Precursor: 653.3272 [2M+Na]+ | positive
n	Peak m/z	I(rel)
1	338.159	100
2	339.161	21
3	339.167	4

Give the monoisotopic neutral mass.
315.1695
Molecular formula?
C16H21N5O2
MS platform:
Bruker timsTOF Pro 2
Which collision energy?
20 eV
Collision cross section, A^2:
276.1
